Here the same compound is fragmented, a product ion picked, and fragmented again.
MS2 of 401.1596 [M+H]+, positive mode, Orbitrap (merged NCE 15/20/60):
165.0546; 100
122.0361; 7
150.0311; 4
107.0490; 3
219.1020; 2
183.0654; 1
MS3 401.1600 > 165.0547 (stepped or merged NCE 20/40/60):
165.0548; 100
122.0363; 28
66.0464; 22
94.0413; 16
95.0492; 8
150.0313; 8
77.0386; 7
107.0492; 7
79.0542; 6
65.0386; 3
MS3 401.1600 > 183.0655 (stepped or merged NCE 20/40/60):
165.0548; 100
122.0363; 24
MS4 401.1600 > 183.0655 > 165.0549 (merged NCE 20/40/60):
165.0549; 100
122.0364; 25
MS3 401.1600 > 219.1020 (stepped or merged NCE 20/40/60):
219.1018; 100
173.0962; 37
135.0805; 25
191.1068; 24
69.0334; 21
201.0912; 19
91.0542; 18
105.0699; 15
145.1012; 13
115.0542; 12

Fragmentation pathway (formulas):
C22H25O7+ -(C13H16O4)-> C9H9O3+
C22H25O7+ -(C13H14O3)-> C9H11O4+ -(H2O)-> C9H9O3+
C22H25O7+ -(C9H10O4)-> C13H15O3+
Molecular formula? C22H24O7. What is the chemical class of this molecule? Organoheterocyclic compounds / Azaphilones. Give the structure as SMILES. Oc1cc(C)c(C(=O)OC2(C)C(=O)C3=C(C=C(C=CC)OC3)CC2O)c(OC)c1. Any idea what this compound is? Kasanosin C.
